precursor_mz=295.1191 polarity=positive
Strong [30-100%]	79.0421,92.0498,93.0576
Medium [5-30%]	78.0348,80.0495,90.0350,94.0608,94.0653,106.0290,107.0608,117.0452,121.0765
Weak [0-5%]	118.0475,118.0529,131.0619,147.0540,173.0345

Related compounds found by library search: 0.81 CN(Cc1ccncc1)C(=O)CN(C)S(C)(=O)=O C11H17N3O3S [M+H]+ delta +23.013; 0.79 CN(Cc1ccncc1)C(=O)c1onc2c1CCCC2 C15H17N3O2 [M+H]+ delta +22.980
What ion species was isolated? [M+H]+
Which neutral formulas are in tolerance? C16H14N4O2 (+0.5 ppm), C12H19FO7 (+1.2 ppm), C8H18N6O4S (+2.7 ppm), C10H20Cl2N6 (-2.8 ppm); 34 CHNOPSFCl formulas within 10 ppm
Elemental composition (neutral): C16H14N4O2
Which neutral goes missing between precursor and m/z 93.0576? C10H8N3O2
Deduced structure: o1nc(C(=O)N(C)Cc2cccnc2)cc1-c1cccnc1
Which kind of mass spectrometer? Bruker timsTOF Pro 2
CE: 60 eV
CCS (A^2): 177.4
